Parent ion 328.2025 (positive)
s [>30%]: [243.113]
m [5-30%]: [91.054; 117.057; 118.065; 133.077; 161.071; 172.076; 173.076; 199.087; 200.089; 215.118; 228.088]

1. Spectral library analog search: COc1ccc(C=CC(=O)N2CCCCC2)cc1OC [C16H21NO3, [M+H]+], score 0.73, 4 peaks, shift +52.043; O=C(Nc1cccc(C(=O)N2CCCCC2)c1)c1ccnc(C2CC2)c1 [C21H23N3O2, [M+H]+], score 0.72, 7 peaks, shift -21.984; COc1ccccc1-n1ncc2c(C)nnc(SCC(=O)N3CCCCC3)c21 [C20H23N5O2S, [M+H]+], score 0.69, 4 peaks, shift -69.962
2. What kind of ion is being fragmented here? [M+H-H2O]+
3. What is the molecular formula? C19H27N3O3
4. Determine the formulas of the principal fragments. 243.113 C14H15N2O2+; 118.065 C8H8N+; 117.057 C8H7N+
5. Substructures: carboxylic acid; amide; tertiary amine; aniline nitrogen; benzene ring; piperazine
6. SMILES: CC(C)N1CCN(c2cccc(NC(=O)CC3(C(=O)O)CC3)c2)CC1
7. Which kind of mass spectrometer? Bruker timsTOF Pro 2
8. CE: 60 eV
9. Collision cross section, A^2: 184.2
